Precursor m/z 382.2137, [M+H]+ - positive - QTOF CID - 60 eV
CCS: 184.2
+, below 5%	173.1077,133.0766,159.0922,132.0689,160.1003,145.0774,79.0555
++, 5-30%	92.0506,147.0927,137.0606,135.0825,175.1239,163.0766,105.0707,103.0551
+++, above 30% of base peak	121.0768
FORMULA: C22H27N3O3
SMILES: COc1ccc2c(c1)OCC(C(=O)NC1CCN(c3cccc(C)n3)CC1)C2
